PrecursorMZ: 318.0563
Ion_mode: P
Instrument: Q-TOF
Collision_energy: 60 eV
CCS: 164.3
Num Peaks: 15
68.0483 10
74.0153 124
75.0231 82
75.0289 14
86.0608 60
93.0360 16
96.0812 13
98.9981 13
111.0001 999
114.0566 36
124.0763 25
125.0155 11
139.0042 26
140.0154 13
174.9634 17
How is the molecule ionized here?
[M+H]+
Formula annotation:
C13H16ClNO4S
Putative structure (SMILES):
CCC1C(C(=O)O)CCN1S(=O)(=O)c1cccc(Cl)c1
